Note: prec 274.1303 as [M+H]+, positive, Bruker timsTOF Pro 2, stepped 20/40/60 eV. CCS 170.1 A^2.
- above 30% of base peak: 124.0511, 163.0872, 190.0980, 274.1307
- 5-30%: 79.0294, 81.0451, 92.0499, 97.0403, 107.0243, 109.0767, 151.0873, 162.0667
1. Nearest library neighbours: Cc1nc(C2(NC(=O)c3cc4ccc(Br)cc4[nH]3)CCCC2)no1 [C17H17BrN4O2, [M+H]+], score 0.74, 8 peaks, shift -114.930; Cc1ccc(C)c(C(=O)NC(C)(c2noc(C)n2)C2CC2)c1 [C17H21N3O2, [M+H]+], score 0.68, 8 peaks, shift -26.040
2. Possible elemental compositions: C13H15N5O2 (+1.6 ppm), C7H17F2N5O4 (-6.7 ppm), C10H21F2NO3S (+7.3 ppm), C6H20FN7S2 (+9.0 ppm); 18 CHNOPSFCl formulas within 10 ppm
3. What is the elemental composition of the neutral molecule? C13H15N5O2
4. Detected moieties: amide; pyrimidine
5. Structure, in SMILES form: Cc1nc(C(C)(NC(=O)c2cncnc2)C2CC2)no1
